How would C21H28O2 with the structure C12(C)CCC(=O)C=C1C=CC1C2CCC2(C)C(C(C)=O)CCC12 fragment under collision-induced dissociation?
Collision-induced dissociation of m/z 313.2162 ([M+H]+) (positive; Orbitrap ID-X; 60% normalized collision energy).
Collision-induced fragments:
43.0176 999
79.0538 255
83.0487 261
91.0538 363
93.0694 340
95.0850 333
97.0644 403
105.0694 460
119.0851 260
131.0850 330
143.0851 274
145.1007 239
